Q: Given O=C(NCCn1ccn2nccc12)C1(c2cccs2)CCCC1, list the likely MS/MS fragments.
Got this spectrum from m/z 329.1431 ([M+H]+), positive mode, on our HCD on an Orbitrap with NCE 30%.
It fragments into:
Mass: 72.044,108.055,151.058,151.098,222.095,329.143
relative abundance: 12,34,21,6,100,9
label: C3H6NO+,C5H6N3+,C9H11S+,C7H11N4+,C12H16NOS+,C17H21N4OS+
